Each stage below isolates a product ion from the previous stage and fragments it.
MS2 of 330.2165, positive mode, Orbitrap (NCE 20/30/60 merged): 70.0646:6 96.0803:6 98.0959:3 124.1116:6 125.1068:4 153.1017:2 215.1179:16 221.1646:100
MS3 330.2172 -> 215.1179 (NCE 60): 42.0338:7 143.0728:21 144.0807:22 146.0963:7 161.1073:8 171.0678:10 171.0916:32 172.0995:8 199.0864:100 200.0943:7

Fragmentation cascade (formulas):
C19H28N3O2+ -(C6H13NO)-> C13H15N2O+
Q: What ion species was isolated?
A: [M+H]+
Q: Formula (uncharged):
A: C19H27N3O2
Q: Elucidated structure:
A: Cc1cc(OCC2CCN(C3CCN(C4CC4)C3=O)CC2)ccn1
